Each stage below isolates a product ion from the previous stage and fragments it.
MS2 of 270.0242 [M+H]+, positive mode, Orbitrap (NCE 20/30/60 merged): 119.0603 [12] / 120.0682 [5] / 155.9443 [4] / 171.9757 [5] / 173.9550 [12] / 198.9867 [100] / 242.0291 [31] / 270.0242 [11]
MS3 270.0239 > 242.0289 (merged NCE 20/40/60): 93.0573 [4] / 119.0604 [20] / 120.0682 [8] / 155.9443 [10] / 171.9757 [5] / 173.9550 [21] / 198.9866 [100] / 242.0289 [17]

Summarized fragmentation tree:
C10H13BrN3O+ -(CO)-> C9H13BrN3+
formula	C10H12BrN3O
smiles	CC1C(=O)NCCN1c1ccc(Br)cn1
